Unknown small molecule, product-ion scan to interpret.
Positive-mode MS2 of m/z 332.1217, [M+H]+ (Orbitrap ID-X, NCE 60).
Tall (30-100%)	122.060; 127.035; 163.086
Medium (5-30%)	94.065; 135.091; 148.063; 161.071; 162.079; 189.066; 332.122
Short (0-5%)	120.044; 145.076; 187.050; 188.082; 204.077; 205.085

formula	C17H15F2N3O2
name	N-[(3,5-DIFLUOROPHENYL)METHYL]-1,5-DIMETHYL-4-OXO-1H,4H,5H-PYRROLO[3,2-C]PYRIDINE-2-CARBOXAMIDE
smiles	Cn1ccc2c(cc(C(=O)NCc3cc(F)cc(F)c3)n2C)c1=O
